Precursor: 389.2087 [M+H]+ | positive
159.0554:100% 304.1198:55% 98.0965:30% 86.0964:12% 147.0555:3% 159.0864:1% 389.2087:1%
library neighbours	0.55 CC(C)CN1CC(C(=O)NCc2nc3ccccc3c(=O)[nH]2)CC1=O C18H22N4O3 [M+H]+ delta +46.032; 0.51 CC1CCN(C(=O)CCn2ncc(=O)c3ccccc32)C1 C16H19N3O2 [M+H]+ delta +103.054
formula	C22H24N6O
class	Organoheterocyclic compounds > Benzimidazoles
groups	amide; tertiary amine; benzene ring; pyrrolidine; imidazole; pyrazole
smiles	Cn1ncc2cc(C(=O)Nc3ccc4nc(CN5CCCC5C)[nH]c4c3)ccc21
instrument	Orbitrap ID-X
collision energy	NCE 30
